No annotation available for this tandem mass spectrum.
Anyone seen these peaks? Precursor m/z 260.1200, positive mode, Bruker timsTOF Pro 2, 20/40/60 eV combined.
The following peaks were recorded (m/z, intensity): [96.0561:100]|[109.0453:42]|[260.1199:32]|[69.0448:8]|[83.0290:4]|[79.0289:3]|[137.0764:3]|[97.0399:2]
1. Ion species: [M+H]+
2. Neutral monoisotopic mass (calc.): 259.1121
3. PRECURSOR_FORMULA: C14H15FN3O+
4. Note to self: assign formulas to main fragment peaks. 109.0453 C7H6F+, 96.0561 C4H6N3+, 79.0289 C4H3N2+
5. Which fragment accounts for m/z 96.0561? C4H6N3+
6. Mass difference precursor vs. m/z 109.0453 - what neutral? C7H9N3O
7. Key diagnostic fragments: 109.0453 = fluorobenzyl
8. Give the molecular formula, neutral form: C14H14FN3O
9. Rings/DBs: 9
10. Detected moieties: amide, benzene ring, aryl fluoride
11. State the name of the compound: 3-(3-fluorophenyl)-2-methyl-N-(pyrazin-2-yl)propanamide
12. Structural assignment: CC(Cc1cccc(F)c1)C(=O)Nc1cnccn1
